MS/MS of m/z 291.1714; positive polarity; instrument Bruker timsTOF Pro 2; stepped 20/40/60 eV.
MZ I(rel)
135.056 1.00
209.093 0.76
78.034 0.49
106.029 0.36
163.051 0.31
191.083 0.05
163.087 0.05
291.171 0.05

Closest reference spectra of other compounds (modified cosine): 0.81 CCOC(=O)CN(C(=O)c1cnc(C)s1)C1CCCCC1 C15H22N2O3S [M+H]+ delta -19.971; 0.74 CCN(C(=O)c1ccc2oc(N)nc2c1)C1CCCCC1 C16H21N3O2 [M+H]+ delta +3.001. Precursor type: [M+H]+. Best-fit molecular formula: C16H22N2O3. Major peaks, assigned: 209.093 C10H13N2O3+, 163.051 C8H7N2O2+, 135.056 C7H7N2O+, 106.029 C6H4NO+, 78.034 C5H4N+. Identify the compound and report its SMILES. CCOC(=O)CN(C(=O)c1ccccn1)C1CCCCC1.
